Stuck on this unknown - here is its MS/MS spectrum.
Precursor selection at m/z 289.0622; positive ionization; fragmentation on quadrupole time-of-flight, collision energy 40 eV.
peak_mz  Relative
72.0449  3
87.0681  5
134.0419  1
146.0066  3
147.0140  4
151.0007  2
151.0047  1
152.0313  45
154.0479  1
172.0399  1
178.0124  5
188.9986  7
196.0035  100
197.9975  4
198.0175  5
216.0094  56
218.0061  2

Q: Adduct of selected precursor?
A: [M+H]+
Q: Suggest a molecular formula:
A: C12H11F3N2OS
Q: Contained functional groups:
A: amide; nitrile; thioether; benzene ring; trifluoromethyl
Q: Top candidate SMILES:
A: C(Sc1ccc(C#N)c(C(F)(F)F)c1)C(=O)NCC
